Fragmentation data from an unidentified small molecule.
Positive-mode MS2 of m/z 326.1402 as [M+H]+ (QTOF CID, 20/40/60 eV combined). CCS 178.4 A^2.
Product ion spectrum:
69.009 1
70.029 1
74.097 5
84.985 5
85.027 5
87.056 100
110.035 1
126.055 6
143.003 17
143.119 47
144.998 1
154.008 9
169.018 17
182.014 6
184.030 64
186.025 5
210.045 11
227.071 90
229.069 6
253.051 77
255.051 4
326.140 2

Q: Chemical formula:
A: C12H19N7O2S
Q: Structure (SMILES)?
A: Cc1nn2c(SCCNC(=O)NC(C)(C)C)nnc2nc1O
